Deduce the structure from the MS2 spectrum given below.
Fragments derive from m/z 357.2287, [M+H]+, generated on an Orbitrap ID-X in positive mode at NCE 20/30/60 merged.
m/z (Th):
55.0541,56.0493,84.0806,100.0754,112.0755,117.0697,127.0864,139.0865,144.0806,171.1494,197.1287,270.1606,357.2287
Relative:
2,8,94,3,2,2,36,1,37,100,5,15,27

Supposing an [M+H]+ ion, M works out to 357.2287 - 1.0073 = 356.2214 Da.
20 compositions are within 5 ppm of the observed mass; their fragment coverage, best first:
C20H28N4O2 +0.6 ppm, 100%
C13H25FN10O +4.9 ppm, 98%
C10H26F2N10O2 +1.7 ppm, 97%
Tie-break: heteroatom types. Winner C20H28N4O2 (+0.6 ppm, RDBE 9); runner-up C13H25FN10O needs more element kinds.
Which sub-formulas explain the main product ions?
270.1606 C16H20N3O+, loss of morpholine (C4H9NO)
197.1287 C10H17N2O2+, loss of C10H12N2
171.1494 C9H19N2O+, loss of C11H10N2O
144.0806 C10H10N+, loss of C10H19N3O2
127.0864 C6H11N2O+, loss of C14H18N2O
84.0806 C5H10N+, loss of C15H19N3O2
56.0493 C3H6N+, loss of C17H23N3O2
Putative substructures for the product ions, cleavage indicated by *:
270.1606 *CC1CCCN1C(=O)NCCc1c[nH]c2ccccc12
197.1287 *C(=O)N1CCCC1CN1CCOCC1
171.1494 *N1CCCC1CN1CCOCC1
144.0806 *CCc1c[nH]c2ccccc12
Pretty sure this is O=C(NCCc1c[nH]c2ccccc12)N1CCCC1CN1CCOCC1 - formula checks out as C20H28N4O2.
